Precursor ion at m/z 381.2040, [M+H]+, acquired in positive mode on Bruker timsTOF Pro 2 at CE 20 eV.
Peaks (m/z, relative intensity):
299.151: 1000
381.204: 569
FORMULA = C20H24N6O2
SMILES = Cc1nccn1CCCC(=O)N1CCOCC1c1ncnn1-c1ccccc1
NAME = 4-(2-methyl-1H-imidazol-1-yl)-1-[3-(1-phenyl-1H-1,2,4-triazol-5-yl)morpholin-4-yl]butan-1-one
